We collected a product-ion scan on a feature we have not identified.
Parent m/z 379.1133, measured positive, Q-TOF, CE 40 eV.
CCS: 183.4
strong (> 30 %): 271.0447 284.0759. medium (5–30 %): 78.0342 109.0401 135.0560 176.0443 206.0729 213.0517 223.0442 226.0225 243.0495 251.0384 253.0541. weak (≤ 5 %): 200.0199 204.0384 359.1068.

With [M+H]+ as the ion type, we get M = 379.1133 - 1.0073 = 378.1060.
Taking C16H13F3N6O2 from the 151 candidates at 10 ppm (+2.2 ppm error, RDBE 12).
Fragments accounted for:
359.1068 C16H13F2N6O2+, loss of hydrogen fluoride (FH)
284.0759 C11H9F3N5O+, loss of C5H5NO
271.0447 C10H6F3N4O2+, loss of C6H8N2
253.0541 C10H7F2N4O2+, loss of C6H7FN2
251.0384 C10H5F2N4O2+, loss of C6H9FN2
243.0495 C9H6F3N4O+, loss of C7H8N2O
226.0225 C9H3F3N3O+, loss of C7H11N3O
109.0401 C5H5N2O+, loss of C11H9F3N4O
78.0342 C5H4N+, loss of C11H10F3N5O2
Fragmentation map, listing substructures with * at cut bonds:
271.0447 *C(=O)c1cnn(-c2ccc(OC)nn2)c1C(F)(F)F
243.0495 *c1cnn(-c2ccc(OC)nn2)c1C(F)(F)F
109.0401 *c1ccc(OC)nn1
78.0342 *c1ccccn1
Output: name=1-(6-methoxypyridazin-3-yl)-N-methyl-N-(pyridin-2-yl)-5-(trifluoromethyl)-1H-pyrazole-4-carboxamide; formula=C16H13F3N6O2; smiles=COc1ccc(-n2ncc(C(=O)N(C)c3ccccn3)c2C(F)(F)F)nn1
